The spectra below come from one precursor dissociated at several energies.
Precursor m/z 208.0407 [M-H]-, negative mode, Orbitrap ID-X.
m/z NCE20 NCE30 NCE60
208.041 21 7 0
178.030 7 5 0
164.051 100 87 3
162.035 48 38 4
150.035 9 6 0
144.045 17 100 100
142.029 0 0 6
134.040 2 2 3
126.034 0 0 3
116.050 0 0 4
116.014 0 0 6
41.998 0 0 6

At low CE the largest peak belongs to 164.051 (C9H7FNO-); by high CE, 144.045 (C9H6NO-) is largest.
Question: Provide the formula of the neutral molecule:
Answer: C10H8FNO3
Question: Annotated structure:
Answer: O=C1CCc2cc(C(=O)O)c(F)cc2N1
Question: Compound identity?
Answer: 7-fluoro-2-oxo-1,2,3,4-tetrahydroquinoline-6-carboxylic acid
